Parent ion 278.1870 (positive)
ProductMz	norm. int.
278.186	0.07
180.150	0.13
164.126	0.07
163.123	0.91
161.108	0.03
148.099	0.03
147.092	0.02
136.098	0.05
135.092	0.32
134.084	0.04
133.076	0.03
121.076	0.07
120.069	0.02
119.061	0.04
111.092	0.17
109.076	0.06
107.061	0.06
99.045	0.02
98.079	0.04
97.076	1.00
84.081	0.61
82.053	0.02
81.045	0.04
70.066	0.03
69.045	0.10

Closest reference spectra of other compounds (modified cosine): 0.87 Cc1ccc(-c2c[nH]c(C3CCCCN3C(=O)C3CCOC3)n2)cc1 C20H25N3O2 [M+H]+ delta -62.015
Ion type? [M+H]+
Possible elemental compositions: C15H23N3O2 (+2.5 ppm), C10H24ClN7 (+5.6 ppm), C8H20FN9O (+8.1 ppm), C12H27N3O2S (-9.6 ppm); 8 CHNOPSFCl formulas within 10 ppm
From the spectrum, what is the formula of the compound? C15H23N3O2
Substance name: 2-(1-ethyl-1H-imidazol-2-yl)-1-(oxolane-3-carbonyl)piperidine
Deduced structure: C1(C(=O)N2CCCCC2c2nccn2CC)CCOC1
Instrument: Bruker timsTOF Pro 2
CE: 40 eV
